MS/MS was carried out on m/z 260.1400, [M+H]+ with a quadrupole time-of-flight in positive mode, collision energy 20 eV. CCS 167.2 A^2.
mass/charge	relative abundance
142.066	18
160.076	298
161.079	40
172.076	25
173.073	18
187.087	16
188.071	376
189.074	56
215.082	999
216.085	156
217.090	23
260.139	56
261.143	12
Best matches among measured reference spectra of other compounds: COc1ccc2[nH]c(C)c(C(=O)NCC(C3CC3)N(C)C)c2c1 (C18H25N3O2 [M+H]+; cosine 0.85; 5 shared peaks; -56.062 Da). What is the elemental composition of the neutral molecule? C14H17N3O2. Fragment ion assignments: 215.082 C12H11N2O2+, 160.076 C10H10NO+. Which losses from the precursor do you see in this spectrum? C2H7N (dimethylamine or ethylamine) to 215.082. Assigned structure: CCNCc1cccc(NC(=O)c2ncoc2C)c1.
